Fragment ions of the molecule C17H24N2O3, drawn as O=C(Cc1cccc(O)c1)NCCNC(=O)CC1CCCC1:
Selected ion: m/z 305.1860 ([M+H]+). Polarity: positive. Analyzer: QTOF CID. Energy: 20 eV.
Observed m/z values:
**major (> 30 %)** 177.103, 178.087, 195.113
**moderate (5–30 %)** 83.085, 153.139, 154.123, 171.149, 305.186
**minor (≤ 5 %)** 107.049, 111.081, 287.176
CCS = 182.9
